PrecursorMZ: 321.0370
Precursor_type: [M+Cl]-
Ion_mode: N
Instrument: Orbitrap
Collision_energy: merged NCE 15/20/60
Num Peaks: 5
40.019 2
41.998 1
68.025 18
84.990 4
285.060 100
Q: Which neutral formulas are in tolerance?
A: C11H9F3N4O2 (-0.6 ppm), C11H17F3OS2 (+1.1 ppm), C7H15ClN4O6 (-1.4 ppm), C12H13F2N2O2P (-2.3 ppm), C8H16ClFN4O2S (+3.3 ppm); 23 CHNOPSFCl formulas within 5 ppm
Q: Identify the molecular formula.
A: C11H9F3N4O2
Q: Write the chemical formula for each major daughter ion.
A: 285.060 C11H8F3N4O2-, 84.990 CF3O-, 68.025 C2H2N3-
Q: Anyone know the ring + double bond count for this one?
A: 8
Q: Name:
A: N-{[4-(trifluoromethoxy)phenyl]methyl}-1H-1,2,3-triazole-4-carboxamide
Q: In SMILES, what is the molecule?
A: O=C(NCc1ccc(OC(F)(F)F)cc1)c1cn[nH]n1
